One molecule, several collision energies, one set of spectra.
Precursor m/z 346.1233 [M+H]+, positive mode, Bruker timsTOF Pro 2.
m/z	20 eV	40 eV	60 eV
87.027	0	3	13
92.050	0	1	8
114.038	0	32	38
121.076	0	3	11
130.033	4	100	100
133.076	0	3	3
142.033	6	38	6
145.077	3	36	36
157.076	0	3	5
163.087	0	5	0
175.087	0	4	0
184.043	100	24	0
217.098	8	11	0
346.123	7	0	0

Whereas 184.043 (C8H10NO2S+) is the most intense fragment under gentle conditions, 130.033 (C5H8NOS+) prevails under harsh ones.
1. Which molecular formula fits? C17H19N3O3S
2. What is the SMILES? c1cccc2c1NC(=O)CCN2C(=O)CCn1c(C)c(C)sc1=O
